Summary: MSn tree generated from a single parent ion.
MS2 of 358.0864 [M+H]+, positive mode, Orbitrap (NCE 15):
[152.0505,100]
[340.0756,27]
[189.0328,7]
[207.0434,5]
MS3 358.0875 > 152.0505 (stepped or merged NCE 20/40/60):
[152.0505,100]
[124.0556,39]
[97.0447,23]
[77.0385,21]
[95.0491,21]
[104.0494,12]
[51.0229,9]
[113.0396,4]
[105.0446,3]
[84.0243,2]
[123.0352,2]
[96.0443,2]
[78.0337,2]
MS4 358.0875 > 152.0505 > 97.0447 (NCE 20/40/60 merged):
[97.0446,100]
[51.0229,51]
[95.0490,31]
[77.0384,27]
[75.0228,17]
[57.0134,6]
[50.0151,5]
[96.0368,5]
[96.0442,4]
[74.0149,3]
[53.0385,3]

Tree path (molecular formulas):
C14H17FN3O5S+ -(C6H10N2O4S)-> C8H7FNO+ -(C2HNO)-> C6H6F+
Question: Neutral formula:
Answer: C14H16FN3O5S
Question: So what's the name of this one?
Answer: 3-fluoro-2-[1-(2-methoxyethyl)-1H-pyrazole-4-sulfonamido]-6-methylbenzoic acid
Question: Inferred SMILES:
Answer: COCCn1cc(S(=O)(=O)Nc2c(F)ccc(C)c2C(=O)O)cn1
